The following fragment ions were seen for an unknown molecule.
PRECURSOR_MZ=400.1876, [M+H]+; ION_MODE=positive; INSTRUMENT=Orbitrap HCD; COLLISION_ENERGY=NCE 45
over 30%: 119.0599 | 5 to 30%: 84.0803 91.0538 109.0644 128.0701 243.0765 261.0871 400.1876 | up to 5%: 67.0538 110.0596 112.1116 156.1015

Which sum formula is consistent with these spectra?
C21H25N3O5
Write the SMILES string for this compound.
CCOC(=O)C1CCN(C(=O)c2nn(-c3ccc(C)cc3)c(=O)cc2OC)CC1
